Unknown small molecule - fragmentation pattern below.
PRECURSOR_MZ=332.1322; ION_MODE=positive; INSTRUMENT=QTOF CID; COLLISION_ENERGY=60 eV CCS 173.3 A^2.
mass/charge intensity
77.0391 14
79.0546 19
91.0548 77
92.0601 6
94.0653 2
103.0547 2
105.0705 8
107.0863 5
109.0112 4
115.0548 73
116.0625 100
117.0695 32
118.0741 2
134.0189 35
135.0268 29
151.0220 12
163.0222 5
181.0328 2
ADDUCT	[M+H-H2O]+
FORMULA	C18H23NO4S
GROUPS	amide, sulfone, alcohol, benzene ring
SMILES	O=C(NCC1(C2(O)CCC2)CC1)C1CCS(=O)(=O)c2ccccc21
NAME	N-{[1-(1-hydroxycyclobutyl)cyclopropyl]methyl}-1,1-dioxo-3,4-dihydro-2H-1lambda6-benzothiopyran-4-carboxamide
